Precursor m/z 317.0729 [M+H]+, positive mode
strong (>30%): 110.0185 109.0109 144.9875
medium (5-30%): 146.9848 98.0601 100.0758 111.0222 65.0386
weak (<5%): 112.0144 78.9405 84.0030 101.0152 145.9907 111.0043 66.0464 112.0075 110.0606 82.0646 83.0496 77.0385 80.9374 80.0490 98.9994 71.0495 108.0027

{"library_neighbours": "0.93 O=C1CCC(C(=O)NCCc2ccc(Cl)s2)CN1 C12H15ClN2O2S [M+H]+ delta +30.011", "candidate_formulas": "C13H17ClN2O3S (+2.5 ppm), C11H13FN4O4S (+4.6 ppm), C15H15ClF2O3 (-6.8 ppm); 77 CHNOPSFCl formulas within 10 ppm", "formula": "C13H17ClN2O3S", "name": "1-[2-(5-chlorothiophen-2-yl)propanoyl]-4-hydroxypiperidine-4-carboxamide", "smiles": "CC(C(=O)N1CCC(O)(C(N)=O)CC1)c1ccc(Cl)s1", "instrument": "Bruker timsTOF Pro 2", "collision_energy": "60 eV", "ccs": "169.1"}
